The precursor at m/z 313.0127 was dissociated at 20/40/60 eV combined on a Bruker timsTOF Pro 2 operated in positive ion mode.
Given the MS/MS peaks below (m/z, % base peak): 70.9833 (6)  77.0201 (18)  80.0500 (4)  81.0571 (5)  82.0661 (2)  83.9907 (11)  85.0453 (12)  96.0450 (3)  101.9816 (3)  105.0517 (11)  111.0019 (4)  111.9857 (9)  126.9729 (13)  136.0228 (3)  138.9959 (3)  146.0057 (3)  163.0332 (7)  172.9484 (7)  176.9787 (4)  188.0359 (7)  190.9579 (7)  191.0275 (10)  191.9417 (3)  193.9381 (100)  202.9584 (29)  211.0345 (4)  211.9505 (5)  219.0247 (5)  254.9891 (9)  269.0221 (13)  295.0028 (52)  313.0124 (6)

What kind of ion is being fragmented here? [M+H]+
What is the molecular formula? C9H10F2N2O4S2
Predicted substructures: carboxylic acid, sulfonamide, thiazole
Compound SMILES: O=C(O)c1ncsc1S(=O)(=O)NCCC1CC1(F)F
